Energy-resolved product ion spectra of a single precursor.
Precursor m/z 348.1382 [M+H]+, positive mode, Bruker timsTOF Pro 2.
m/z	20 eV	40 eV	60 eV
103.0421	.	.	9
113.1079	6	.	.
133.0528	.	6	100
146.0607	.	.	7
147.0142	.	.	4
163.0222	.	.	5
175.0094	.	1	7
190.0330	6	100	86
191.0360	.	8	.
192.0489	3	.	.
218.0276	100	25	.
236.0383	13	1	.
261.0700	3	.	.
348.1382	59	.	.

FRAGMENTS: 218.0276 C11H8NO2S+; 190.0330 C10H8NOS+
FORMULA: C17H21N3O3S
SMILES: c1nc(-c2ccc(OC)cc2)sc1C(=O)N1CCNC(CCO)C1
NAME: 2-{4-[2-(4-methoxyphenyl)-1,3-thiazole-5-carbonyl]piperazin-2-yl}ethan-1-ol
